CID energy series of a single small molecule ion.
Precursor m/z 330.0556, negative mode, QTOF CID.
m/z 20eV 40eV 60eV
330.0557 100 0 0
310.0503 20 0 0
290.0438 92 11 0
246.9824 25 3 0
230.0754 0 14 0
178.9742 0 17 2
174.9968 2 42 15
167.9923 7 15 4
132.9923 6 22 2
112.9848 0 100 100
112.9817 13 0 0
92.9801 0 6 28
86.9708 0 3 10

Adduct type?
[M-H]-
Label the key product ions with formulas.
310.0503 C13H13FN3OS2-, 290.0438 C13H12N3OS2-, 167.9923 C7H3FNOS-, 132.9923 C5H3F2S-, 92.9801 C5HS-
From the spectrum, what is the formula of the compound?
C13H15F2N3OS2
Connectivity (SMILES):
CC(C)(C)c1nnc(CNC(=O)c2ccsc2C(F)F)s1
Name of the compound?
N-[(5-tert-butyl-1,3,4-thiadiazol-2-yl)methyl]-2-(difluoromethyl)thiophene-3-carboxamide
